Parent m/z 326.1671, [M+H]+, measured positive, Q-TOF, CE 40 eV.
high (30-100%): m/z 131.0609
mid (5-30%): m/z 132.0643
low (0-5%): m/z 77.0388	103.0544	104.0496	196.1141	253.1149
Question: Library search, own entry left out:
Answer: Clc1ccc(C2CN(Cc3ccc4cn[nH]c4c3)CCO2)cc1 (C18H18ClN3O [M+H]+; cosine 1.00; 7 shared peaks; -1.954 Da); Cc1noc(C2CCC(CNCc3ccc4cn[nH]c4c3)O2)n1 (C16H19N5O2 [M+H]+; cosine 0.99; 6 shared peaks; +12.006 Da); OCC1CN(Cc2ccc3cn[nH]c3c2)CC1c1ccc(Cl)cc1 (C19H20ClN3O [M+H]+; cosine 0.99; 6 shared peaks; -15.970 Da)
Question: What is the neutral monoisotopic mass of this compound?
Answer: 325.1590
Question: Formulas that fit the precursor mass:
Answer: C10H23N5O7 (+0.2 ppm), C19H20FN3O (+2.4 ppm), C14H20F5N3 (+6.4 ppm); 30 CHNOPSFCl formulas within 10 ppm
Question: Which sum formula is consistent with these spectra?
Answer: C19H20FN3O
Question: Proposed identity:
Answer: 6-{[2-(4-fluoro-3-methylphenyl)morpholin-4-yl]methyl}-1H-indazole
Question: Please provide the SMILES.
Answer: Cc1cc(C2CN(Cc3ccc4cn[nH]c4c3)CCO2)ccc1F
